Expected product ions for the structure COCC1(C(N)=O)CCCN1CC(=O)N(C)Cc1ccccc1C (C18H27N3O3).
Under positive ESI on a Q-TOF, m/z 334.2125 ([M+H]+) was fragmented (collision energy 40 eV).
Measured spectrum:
126.0923 999
114.0924 914
105.0708 367
289.1907 113
139.0874 80
96.0818 72
171.1139 70
98.0606 56
214.1015 56
82.0661 55
112.0765 48
113.0847 29
94.0654 20
Ion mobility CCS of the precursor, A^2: 178.1
